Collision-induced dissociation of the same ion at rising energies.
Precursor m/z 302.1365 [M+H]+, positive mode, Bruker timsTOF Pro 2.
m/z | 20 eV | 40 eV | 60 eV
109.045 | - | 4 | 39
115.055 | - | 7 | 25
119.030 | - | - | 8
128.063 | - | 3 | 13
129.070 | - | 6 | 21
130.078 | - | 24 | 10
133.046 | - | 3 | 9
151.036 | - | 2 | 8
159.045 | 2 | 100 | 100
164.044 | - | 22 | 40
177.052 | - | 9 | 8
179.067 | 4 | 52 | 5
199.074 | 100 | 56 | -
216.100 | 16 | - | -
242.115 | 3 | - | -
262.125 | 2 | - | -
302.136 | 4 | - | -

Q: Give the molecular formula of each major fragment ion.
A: 216.100 C11H13F3N+, 199.074 C11H10F3+, 164.044 C10H6F2+, 129.070 C10H9+, 109.045 C7H6F+
Q: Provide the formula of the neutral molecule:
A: C15H18F3NO2
Q: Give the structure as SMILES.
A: COC(C)C(=O)NC(c1cccc(C(F)(F)F)c1)C1CC1
